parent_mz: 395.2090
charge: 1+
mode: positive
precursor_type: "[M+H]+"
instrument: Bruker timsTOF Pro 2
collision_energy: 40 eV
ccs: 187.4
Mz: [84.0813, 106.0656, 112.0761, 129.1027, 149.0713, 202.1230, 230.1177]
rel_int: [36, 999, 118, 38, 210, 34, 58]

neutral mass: 394.2005
candidate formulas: C22H26N4O3 (+3.1 ppm), C20H36Cl2O3 (-6.2 ppm), C19H32F2O4S (+7.1 ppm); 70 CHNOPSFCl formulas within 10 ppm
formula: C22H26N4O3
fragments: 149.0713 C8H9N2O+; 112.0761 C6H10NO+; 106.0656 C7H8N+
groups: amide, urea, benzene ring, piperidine
smiles: NC(=O)Nc1ccc(CNC(=O)C2CCCN(C(=O)Cc3ccccc3)C2)cc1
